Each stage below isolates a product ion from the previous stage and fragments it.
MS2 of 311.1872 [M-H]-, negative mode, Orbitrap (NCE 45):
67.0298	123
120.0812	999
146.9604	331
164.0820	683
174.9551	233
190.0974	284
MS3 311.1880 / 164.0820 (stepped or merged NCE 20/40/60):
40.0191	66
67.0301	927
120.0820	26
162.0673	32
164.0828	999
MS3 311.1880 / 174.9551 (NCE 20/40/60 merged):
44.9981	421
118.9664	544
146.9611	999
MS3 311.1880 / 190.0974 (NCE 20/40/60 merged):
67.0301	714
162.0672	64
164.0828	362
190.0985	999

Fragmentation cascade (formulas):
C18H23N4O-, minus C10H13N gives C8H10N3O-
C18H23N4O-, minus C8H11N gives C10H12N3O-
1. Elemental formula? C18H24N4O
2. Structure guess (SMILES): Cc1ccc(C)c(N2CCN(c3nc(=O)c(C)c(C)[nH]3)CC2)c1
